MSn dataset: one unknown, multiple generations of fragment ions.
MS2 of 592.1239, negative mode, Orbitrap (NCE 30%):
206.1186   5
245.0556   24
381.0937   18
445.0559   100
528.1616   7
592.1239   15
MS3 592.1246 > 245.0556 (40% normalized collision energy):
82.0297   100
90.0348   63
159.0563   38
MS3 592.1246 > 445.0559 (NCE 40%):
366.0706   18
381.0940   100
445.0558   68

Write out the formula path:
C34H26NO5S2- -(C9H9NO)-> C25H17O4S2-
ADDUCT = [M-H]-
FORMULA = C34H27NO5S2
SMILES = COc1ccc(C(=O)c2ccccc2-c2ccc3c(c2)S(=O)(=O)Cc2cc(C(=O)NCc4ccc(C)cc4)sc2-3)cc1
